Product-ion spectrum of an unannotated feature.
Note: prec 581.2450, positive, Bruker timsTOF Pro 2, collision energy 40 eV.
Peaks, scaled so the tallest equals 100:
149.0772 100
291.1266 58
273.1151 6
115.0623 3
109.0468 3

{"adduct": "[2M+H]+", "neutral_mass": "290.1179", "formula": "C14H15FN4O2", "rdbe": "9", "groups": "amide, benzene ring, aryl fluoride", "smiles": "O=C(NCc1n[nH]c(=O)[nH]1)C1(c2cccc(F)c2)CCC1"}
